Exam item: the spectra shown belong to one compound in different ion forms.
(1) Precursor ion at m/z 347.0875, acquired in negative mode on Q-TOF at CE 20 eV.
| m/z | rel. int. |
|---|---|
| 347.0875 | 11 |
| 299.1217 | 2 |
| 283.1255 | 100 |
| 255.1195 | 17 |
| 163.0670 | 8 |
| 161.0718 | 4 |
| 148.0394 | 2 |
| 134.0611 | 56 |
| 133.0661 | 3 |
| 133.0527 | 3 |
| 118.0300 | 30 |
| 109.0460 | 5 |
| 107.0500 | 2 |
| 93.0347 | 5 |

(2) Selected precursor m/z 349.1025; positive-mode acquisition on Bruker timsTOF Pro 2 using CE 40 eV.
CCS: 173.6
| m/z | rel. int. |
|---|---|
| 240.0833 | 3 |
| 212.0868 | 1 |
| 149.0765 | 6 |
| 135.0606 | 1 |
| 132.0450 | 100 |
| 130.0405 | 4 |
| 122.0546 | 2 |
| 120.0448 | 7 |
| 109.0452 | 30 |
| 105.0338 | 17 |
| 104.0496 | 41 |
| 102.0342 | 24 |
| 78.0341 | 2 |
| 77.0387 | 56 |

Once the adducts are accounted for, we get 348.0948 from 347.0875 as [M-H]-, 348.0952 from 349.1025 as [M+H]+.
Identify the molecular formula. C17H17FN2O3S. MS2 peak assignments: from the [M-H]- precursor, 134.0611 C8H8NO-; 133.0527 C8H7NO-; 118.0300 C7H4NO-; 109.0460 C7H6F-. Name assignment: 1-(1,2-benzoxazol-3-yl)-N-[3-(3-fluorophenyl)propyl]methanesulfonamide. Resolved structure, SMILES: O=S(=O)(Cc1noc2ccccc12)NCCCc1cccc(F)c1.
